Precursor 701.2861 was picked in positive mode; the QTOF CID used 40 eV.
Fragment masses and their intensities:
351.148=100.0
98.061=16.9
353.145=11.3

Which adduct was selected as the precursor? [2M+H]+
Chemical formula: C18H23ClN2O3
Annotated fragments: 351.148 C18H24ClN2O3+; 98.061 C5H8NO+
In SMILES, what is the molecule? CN1C(=O)CCC1C(=O)NCC1(c2cccc(Cl)c2)CCOCC1
What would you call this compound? N-{[4-(3-chlorophenyl)oxan-4-yl]methyl}-1-methyl-5-oxopyrrolidine-2-carboxamide
